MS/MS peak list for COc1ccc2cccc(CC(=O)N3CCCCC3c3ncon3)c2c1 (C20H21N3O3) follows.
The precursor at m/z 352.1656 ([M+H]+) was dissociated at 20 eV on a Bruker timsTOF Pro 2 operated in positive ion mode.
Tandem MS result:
84.081 227
154.098 999
171.081 239
282.149 29
352.166 144
Collision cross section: 181.3
